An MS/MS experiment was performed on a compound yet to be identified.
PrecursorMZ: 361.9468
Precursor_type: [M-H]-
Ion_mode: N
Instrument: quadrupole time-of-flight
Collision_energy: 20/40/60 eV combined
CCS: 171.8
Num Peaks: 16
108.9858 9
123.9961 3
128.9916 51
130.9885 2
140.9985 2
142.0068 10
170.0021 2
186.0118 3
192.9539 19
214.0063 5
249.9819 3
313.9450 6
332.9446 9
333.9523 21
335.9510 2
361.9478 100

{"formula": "C13H8Cl2FNO4S", "groups": "aniline nitrogen; sulfonamide; benzene ring; aryl fluoride; aryl chloride", "smiles": "O=S(=O)(Nc1cc2c(cc1Cl)OCO2)c1ccc(Cl)cc1F", "name": "4-chloro-N-(6-chloro-1,3-dioxaindan-5-yl)-2-fluorobenzene-1-sulfonamide"}
